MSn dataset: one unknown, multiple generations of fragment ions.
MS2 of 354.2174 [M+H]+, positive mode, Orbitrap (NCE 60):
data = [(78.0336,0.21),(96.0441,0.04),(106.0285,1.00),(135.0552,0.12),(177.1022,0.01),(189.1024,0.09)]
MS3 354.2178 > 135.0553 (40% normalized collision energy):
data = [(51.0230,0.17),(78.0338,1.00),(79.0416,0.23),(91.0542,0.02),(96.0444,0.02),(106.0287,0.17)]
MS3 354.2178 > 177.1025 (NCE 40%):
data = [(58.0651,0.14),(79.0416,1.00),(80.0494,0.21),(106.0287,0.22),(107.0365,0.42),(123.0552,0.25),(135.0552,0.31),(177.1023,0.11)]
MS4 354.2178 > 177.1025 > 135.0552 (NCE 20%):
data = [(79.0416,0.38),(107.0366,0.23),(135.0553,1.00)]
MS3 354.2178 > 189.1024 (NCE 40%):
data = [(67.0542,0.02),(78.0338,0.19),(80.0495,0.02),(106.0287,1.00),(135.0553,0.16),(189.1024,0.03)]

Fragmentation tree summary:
C21H28N3O2+ -(C14H21NO)-> C7H7N2O+
C21H28N3O2+ -(C11H15NO)-> C10H13N2O+ -(C3H6)-> C7H7N2O+
C21H28N3O2+ -(C10H15NO)-> C11H13N2O+
Q: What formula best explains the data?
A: C21H27N3O2
Q: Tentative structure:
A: Cc1ccc(C)c(OCCNC2CCN(C(=O)c3ccncc3)CC2)c1
